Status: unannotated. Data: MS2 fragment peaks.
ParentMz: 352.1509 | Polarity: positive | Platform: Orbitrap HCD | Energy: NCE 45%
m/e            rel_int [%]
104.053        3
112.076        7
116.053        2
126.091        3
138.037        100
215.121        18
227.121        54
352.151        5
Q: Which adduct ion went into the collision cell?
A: [M+H]+
Q: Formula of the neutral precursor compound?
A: C17H25N3OS2
Q: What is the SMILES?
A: O=C(C1CCCN(Cc2nc3c(s2)CCC3)C1)N1CCSCC1
Q: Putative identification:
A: 4-[1-({4H,5H,6H-cyclopenta[d][1,3]thiazol-2-yl}methyl)piperidine-3-carbonyl]thiomorpholine
